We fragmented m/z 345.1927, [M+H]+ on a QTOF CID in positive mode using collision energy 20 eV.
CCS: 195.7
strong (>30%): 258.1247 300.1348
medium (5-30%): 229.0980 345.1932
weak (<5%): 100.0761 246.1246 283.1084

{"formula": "C18H24N4O3", "smiles": "CC(C)c1cccc(-n2cc(O)c(C(=O)NCCC(=O)N(C)C)n2)c1"}
